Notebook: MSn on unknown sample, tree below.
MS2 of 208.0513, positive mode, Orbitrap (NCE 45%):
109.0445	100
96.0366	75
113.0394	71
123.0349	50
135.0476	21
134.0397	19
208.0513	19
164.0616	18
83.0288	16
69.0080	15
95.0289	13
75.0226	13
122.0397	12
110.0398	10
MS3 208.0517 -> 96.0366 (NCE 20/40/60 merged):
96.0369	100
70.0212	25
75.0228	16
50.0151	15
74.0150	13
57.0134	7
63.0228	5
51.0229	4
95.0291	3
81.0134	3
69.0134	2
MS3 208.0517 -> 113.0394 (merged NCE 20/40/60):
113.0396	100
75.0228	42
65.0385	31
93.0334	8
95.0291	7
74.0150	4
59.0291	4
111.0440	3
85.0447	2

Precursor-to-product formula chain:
C9H7FN3O2+ -(C3H2N3O2)-> C6H5F+
Question: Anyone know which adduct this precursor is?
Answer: [M+H]+
Question: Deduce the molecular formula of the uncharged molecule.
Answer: C9H6FN3O2
Question: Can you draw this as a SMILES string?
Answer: O=C(O)c1cnnn1-c1cccc(F)c1
